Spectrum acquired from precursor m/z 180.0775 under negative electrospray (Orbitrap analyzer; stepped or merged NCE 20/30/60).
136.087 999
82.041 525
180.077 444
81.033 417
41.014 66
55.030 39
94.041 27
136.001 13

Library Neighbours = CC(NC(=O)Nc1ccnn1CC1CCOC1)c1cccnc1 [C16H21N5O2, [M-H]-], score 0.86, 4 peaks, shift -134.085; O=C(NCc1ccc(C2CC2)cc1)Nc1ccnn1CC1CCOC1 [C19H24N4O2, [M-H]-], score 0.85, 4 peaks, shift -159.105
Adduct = [M-H]-
Formula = C8H11N3O2
Smiles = C1(C(=O)O)CCc2nncn2CC1
